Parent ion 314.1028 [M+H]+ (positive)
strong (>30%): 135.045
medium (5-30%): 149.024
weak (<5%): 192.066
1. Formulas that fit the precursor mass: C10H15N7O3S (-0.6 ppm), C17H15NO5 (+1.6 ppm), C9H17ClF5N3O (-8.0 ppm), C10H20FN3O3S2 (+8.0 ppm), C14H19NO5S (-9.2 ppm); 52 CHNOPSFCl formulas within 10 ppm
2. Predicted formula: C17H15NO5
3. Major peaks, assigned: 149.024 C8H5O3+; 135.045 C8H7O2+
4. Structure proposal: CN(Cc1ccc2c(c1)OCO2)C(=O)c1cccc(C(=O)O)c1
5. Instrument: Bruker timsTOF Pro 2
6. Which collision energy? 20 eV
7. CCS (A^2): 174.5
